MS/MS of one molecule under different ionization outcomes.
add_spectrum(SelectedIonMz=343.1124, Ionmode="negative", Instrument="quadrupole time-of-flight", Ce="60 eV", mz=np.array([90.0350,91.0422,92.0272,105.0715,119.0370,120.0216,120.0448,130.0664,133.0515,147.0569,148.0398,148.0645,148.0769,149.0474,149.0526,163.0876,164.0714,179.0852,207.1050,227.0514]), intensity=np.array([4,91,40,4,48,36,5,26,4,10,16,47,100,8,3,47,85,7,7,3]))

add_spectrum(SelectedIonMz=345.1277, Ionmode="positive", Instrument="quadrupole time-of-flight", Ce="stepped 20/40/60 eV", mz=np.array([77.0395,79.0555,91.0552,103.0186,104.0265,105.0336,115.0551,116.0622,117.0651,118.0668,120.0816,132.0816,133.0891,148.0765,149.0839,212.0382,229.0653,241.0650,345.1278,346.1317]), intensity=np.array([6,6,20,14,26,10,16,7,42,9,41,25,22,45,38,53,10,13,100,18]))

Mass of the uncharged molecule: 344.1197 from 343.1124 as [M-H]-; 344.1204 from 345.1277 as [M+H]+.
Q: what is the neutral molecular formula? C18H20N2O3S. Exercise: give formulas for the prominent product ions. from the [M-H]- precursor, 148.0769 C9H10NO-; 133.0515 C8H7NO-; 130.0664 C9H8N-; 105.0715 C8H9-. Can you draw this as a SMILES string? CN(C)C(=O)c1ccc(S(=O)(=O)NCC2Cc3ccccc32)cc1.
